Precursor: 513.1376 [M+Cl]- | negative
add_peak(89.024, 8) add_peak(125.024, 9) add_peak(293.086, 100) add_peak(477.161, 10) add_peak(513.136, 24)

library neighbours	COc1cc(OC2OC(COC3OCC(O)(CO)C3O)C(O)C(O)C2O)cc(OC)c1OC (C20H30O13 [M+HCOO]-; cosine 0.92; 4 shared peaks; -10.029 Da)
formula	C20H30O13
smiles	COc1cc(OC2OC(COC3OCC(O)C(O)C3O)C(O)C(O)C2O)cc(OC)c1OC
instrument	Orbitrap ID-X
collision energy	NCE 20
